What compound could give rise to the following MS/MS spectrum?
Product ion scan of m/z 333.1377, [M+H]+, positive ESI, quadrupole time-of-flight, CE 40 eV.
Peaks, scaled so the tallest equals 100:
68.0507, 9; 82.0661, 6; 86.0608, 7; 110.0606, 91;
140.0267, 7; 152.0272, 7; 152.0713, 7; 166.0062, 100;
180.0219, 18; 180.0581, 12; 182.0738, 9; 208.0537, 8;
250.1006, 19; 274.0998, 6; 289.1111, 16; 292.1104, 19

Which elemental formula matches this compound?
C18H21ClN2O2
Proposed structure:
Cc1noc(C)c1CCC(=O)N1CCCCc2cc(Cl)ccc21
Identify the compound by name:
1-(7-chloro-2,3,4,5-tetrahydro-1H-1-benzazepin-1-yl)-3-(3,5-dimethyl-1,2-oxazol-4-yl)propan-1-one
